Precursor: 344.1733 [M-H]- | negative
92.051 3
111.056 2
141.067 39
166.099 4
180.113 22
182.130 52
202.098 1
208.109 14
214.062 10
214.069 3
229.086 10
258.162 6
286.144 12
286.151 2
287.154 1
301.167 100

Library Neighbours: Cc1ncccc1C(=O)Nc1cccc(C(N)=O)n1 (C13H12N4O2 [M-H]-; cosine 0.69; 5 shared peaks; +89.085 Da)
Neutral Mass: 345.1801
Formula: C17H23N5O3
Fragments: 301.167 C16H21N4O2-; 208.109 C10H14N3O2-; 182.130 C9H16N3O-; 180.113 C9H14N3O-; 141.067 C6H9N2O2-
Smiles: Cc1c(NC(=O)C(NC(N)=O)C(C)C)c(=O)n(-c2ccccc2)n1C
Name: (2S)-2-(carbamoylamino)-N-(1,5-dimethyl-3-oxo-2-phenyl-2,3-dihydro-1H-pyrazol-4-yl)-3-methylbutanamide
Instrument: Bruker timsTOF Pro 2
Collision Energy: 20 eV
Ccs: 189.6
